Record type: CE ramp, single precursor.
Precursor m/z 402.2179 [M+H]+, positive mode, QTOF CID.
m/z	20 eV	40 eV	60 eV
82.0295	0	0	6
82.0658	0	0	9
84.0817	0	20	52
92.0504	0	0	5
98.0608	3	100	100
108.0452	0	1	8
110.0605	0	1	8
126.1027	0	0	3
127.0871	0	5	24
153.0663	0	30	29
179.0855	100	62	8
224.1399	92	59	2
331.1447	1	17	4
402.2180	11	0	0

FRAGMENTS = 331.1447 C13H23N4O4S+; 224.1399 C11H18N3O2+; 153.0663 C7H9N2O2+; 127.0871 C6H11N2O+; 98.0608 C5H8NO+; 84.0817 C5H10N+
FORMULA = C17H31N5O4S
SMILES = CS(=O)(=O)NC1CCCN(C(=O)NC2CCCN(C(=O)N3CCCC3)C2)C1
